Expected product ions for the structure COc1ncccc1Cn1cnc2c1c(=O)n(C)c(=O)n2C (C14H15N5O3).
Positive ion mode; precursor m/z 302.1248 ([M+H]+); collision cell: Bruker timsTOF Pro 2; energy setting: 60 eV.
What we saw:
78.0347 5
80.0503 6
81.0448 3
92.0502 100
94.0658 20
104.0499 4
105.0580 4
108.0456 6
110.0608 3
122.0605 7
Ion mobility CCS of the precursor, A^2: 167.9
